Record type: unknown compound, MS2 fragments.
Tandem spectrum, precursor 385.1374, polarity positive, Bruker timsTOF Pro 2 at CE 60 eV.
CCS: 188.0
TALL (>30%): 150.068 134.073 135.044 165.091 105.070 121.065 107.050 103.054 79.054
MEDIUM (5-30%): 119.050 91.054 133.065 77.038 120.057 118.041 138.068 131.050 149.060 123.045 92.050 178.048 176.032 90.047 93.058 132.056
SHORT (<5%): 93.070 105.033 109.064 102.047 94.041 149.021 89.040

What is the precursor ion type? [M+H]+
Suggest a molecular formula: C18H19F3N2O4
Proposed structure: c1cc(NC(=O)NCCc2ccc(OC)c(OC)c2)ccc1OC(F)(F)F
Exam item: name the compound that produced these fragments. 3-[2-(3,4-dimethoxyphenyl)ethyl]-1-[4-(trifluoromethoxy)phenyl]urea
